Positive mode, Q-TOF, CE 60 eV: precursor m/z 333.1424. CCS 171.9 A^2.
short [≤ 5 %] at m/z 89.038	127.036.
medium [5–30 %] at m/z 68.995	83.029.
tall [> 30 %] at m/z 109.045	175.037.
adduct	[M+H]+
fragments	175.037 C8H6F3O+, 127.036 C7H5F2+, 68.995 CF3+
formula	C15H19F3N2O3
smiles	c1cc(CN2CCC(C)(NCC(=O)O)C2)ccc1OC(F)(F)F
name	2-[(3-methyl-1-{[4-(trifluoromethoxy)phenyl]methyl}pyrrolidin-3-yl)amino]acetic acid
